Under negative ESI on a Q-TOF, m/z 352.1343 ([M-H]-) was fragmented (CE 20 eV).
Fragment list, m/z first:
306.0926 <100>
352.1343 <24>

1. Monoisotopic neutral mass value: 353.1409
2. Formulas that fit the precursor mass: C16H23N3O4S (+1.8 ppm), C19H20ClN5 (+2.4 ppm), C12H19N9O2S (+9.4 ppm); 65 CHNOPSFCl formulas within 10 ppm
3. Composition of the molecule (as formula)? C16H23N3O4S
4. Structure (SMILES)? CCOC(=O)Nc1scnc1C(=O)NC1C(C)C(OC)C12CCC2
5. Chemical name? ethyl N-[4-({3-methoxy-2-methylspiro[3.3]heptan-1-yl}carbamoyl)-1,3-thiazol-5-yl]carbamate
